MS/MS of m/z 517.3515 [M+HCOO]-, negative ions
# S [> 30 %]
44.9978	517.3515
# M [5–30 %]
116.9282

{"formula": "C30H48O4", "class": "Cucurbitacins", "groups": "ketone; alcohol; steroid-type tetracycle", "smiles": "CC(C(O)C=CC(C)(C)O)C1CCC2(C)C3C(=O)C=C4C(CCC(O)C4(C)C)C3(C)CCC12C", "instrument": "Orbitrap ID-X", "collision_energy": "stepped or merged NCE 15/20/60"}
